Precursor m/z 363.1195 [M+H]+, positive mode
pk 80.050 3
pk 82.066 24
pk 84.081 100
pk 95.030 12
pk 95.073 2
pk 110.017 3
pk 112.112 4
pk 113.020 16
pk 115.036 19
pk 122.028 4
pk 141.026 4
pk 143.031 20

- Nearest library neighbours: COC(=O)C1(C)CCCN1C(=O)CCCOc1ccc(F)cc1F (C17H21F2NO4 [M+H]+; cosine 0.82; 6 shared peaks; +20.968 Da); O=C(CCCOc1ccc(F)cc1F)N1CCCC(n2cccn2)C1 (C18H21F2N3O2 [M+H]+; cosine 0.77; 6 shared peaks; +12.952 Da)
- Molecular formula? C15H20F2N2O4S
- Key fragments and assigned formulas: 143.031 C7H5F2O+; 122.028 C3H8NO2S+; 115.036 C6H5F2+; 113.020 C6H3F2+; 84.081 C5H10N+; 82.066 C5H8N+
- Which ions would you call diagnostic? 84.081 = tetrahydropyridinium (piperidine type)
- 2D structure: CCS(=O)(=O)N1CCC(NC(=O)COc2ccc(F)cc2F)CC1
- Name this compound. 2-(2,4-difluorophenoxy)-N-[1-(ethanesulfonyl)piperidin-4-yl]acetamide
- Instrument: Bruker timsTOF Pro 2
- Energy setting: 60 eV
- Collision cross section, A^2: 178.5
